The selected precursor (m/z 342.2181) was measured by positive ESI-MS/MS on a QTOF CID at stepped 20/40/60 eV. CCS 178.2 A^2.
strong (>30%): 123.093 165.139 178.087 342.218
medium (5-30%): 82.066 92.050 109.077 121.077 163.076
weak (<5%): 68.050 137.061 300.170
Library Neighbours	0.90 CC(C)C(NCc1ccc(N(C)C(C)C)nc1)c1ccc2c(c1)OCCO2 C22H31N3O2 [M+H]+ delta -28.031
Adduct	[M+H]+
Formula	C20H27N3O2
Smiles	CC(NCc1ccc(N(C)C(C)C)nc1)c1ccc2c(c1)OCCO2
Name	5-({[1-(2,3-dihydro-1,4-benzodioxin-6-yl)ethyl]amino}methyl)-N-methyl-N-(propan-2-yl)pyridin-2-amine
